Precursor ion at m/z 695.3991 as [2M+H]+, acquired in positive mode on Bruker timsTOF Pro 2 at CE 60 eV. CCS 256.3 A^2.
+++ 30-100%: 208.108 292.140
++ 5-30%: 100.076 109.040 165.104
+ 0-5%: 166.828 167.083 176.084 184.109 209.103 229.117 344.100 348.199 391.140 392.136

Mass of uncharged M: 347.1957. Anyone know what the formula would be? C17H25N5O3. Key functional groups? amide; methoxy; pyrrolidine; pyrazole. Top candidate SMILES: COC1CC(c2nc(C)no2)N(C(=O)c2cc(C)n(C(C)(C)C)n2)C1.
